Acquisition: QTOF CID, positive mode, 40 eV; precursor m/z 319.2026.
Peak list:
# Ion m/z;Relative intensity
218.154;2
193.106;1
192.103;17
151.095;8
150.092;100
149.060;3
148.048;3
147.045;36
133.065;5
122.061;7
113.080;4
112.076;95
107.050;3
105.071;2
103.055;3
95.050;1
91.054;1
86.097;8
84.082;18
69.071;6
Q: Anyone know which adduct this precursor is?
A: [M+H]+
Q: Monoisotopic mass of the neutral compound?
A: 318.1943
Q: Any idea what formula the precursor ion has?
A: C18H27N2O3+
Q: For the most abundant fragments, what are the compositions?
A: 192.103 C11H14NO2+; 150.092 C9H12NO+; 147.045 C9H7O2+; 133.065 C9H9O+; 112.076 C6H10NO+; 86.097 C5H12N+; 84.082 C5H10N+; 69.071 C5H9+
Q: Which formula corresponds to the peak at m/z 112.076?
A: C6H10NO+
Q: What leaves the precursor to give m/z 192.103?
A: C7H13NO
Q: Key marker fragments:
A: 84.082 = tetrahydropyridinium (piperidine type)
Q: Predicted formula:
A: C18H26N2O3
Q: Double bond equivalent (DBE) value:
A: 7
Q: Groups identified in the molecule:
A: amide; benzene ring; piperidine
Q: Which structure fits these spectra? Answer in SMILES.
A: CCOc1ccccc1C(CC(=O)N1CCCCC1)NC(C)=O
Q: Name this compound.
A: N-[1-(2-ethoxyphenyl)-3-oxo-3-(piperidin-1-yl)propyl]acetamide
